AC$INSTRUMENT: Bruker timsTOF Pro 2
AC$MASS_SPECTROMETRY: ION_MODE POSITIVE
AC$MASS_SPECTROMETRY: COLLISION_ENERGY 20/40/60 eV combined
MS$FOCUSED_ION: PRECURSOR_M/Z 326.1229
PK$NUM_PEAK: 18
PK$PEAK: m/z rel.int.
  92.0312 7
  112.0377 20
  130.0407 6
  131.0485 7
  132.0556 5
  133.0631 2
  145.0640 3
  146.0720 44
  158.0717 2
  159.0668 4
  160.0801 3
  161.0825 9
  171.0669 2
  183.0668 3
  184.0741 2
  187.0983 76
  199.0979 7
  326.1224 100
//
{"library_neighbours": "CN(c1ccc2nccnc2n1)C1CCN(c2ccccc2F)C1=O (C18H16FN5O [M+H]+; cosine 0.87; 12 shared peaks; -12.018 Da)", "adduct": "[M+H]+", "candidate_formulas": "C10H20ClN5O5 (+1.0 ppm), C14H14F3N5O (+1.8 ppm), C14H22F3NS2 (+3.2 ppm), C14H20ClN5S (+8.7 ppm); 46 CHNOPSFCl formulas within 10 ppm", "formula": "C14H14F3N5O", "fragments": "199.0979 C11H11N4+, 187.0983 C10H11N4+, 161.0825 C8H9N4+, 112.0377 C3H5F3N+, 92.0312 C3H4F2N+", "smiles": "CN(c1ccc2nccnc2n1)C1CCN(CC(F)(F)F)C1=O"}
